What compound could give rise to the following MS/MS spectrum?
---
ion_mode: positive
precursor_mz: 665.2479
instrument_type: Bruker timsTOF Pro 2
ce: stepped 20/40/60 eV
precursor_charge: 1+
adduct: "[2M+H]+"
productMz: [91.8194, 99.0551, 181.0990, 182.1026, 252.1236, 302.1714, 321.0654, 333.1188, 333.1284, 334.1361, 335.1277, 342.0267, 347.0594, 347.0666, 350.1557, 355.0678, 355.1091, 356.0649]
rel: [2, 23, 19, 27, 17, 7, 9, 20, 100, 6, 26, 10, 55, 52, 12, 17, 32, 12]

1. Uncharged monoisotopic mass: 332.1195
2. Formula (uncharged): C17H20N2O3S
3. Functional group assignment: amide, sulfonamide, benzene ring
4. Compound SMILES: CNS(=O)(=O)CC(=O)NCc1ccc(-c2cccc(C)c2)cc1
